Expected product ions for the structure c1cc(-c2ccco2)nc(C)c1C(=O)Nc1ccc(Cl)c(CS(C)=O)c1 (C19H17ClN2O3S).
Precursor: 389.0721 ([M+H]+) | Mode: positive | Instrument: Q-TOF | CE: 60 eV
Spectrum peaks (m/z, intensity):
medium (5-30%):
103.0545, 131.0495, 218.0956, 219.0965, 220.0999, 233.1073 [C16H13N2+], 235.1232 [C16H15N2+], 246.0915, 247.0943, 248.0961, 254.0668, 261.1030 [C17H13N2O+], 263.1170 [C17H15N2O+], 269.0830 [C16H14ClN2+], 282.0658, 297.0793 [C17H14ClN2O+], 298.0845
tall (above 30% of base peak):
130.0656 [C9H8N+], 158.0608 [C10H8NO+], 186.0557 [C11H8NO2+]
Collision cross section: 179.1
